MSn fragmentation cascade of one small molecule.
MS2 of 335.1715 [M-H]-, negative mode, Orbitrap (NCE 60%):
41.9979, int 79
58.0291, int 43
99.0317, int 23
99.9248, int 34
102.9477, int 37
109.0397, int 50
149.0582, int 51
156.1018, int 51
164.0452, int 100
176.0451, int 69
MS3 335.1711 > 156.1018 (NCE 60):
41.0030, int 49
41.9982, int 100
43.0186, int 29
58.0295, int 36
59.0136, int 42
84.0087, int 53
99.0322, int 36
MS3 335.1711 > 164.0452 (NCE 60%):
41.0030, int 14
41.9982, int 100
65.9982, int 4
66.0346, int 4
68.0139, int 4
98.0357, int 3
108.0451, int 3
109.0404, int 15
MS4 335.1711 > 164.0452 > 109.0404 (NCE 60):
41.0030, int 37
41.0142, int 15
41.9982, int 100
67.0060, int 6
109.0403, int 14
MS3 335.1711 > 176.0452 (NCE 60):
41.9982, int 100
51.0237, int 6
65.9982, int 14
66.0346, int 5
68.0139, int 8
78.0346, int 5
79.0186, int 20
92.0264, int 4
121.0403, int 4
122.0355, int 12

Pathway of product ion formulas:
C16H23N4O4- -(C8H17NO2)-> C8H6N3O2-
{"formula": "C16H24N4O4", "smiles": "CCC(C)C(CO)NC(=O)CCc1c(C)[nH]c2cc(=O)[nH]n2c1=O"}
